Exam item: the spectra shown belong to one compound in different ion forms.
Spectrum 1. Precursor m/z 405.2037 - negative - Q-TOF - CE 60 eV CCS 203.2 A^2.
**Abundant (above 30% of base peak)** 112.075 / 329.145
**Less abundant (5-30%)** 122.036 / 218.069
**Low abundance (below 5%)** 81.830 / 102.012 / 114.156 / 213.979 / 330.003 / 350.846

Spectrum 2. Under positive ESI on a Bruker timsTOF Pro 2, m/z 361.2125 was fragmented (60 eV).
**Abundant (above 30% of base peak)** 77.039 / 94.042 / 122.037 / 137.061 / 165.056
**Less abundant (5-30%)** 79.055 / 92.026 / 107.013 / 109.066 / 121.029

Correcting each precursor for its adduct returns 360.2055 from 405.2037 as [M+HCOO]-; 360.2052 from 361.2125 as [M+H]+.
Formula	C20H28N2O4
Fragments	from the [M+H]+ precursor, 165.056 C9H9O3+, 137.061 C8H9O2+, 122.037 C7H6O2+, 94.042 C6H6O+, 77.039 C6H5+
Name	2-cyclopropyl-N-[1-(3,4-dimethoxybenzoyl)piperidin-4-yl]propanamide
Smiles	COc1ccc(C(=O)N2CCC(NC(=O)C(C)C3CC3)CC2)cc1OC
